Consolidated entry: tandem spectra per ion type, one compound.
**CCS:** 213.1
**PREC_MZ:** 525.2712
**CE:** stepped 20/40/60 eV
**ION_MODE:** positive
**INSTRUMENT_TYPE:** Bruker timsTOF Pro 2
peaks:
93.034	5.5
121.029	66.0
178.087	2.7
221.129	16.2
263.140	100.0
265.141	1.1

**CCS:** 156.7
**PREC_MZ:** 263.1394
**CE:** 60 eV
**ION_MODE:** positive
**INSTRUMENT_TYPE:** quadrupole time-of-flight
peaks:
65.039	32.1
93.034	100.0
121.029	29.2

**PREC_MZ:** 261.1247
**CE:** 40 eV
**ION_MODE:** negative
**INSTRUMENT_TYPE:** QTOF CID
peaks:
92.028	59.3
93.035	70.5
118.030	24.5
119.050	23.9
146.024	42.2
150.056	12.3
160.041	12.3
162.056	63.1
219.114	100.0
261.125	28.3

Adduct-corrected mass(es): 262.1320 from 525.2712 as [2M+H]+; 262.1321 from 263.1394 as [M+H]+; 262.1320 from 261.1247 as [M-H]-.
{"formula": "C14H18N2O3", "fragments": "from the [M-H]- precursor, 219.114 C12H15N2O2-; 162.056 C9H8NO2-; 146.024 C8H4NO2-; 93.035 C6H5O-; 92.028 C6H4O-", "smiles": "CC(=O)N1CCCN(C(=O)c2cccc(O)c2)CC1", "name": "1-[4-(3-hydroxybenzoyl)-1,4-diazepan-1-yl]ethan-1-one"}
